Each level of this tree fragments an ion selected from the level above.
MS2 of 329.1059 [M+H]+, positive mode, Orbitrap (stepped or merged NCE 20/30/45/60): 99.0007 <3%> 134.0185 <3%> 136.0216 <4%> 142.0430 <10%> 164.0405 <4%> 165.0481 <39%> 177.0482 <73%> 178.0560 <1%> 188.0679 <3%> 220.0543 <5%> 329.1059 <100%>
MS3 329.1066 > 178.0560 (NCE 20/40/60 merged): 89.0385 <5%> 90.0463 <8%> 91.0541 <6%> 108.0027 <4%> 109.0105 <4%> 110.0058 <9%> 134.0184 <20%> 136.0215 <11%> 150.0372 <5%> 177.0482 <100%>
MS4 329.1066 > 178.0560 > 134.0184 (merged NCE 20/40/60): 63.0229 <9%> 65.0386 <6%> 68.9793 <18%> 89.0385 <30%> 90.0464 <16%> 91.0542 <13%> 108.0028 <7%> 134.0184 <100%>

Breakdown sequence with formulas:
C16H17N4O2S+ -(C7H7N2O2)-> C9H10N2S+ -(CH4N2)-> C8H6S+
formula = C16H16N4O2S
smiles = Cn1nc(-c2cccs2)cc1CNC(=O)c1cc(C2CC2)on1
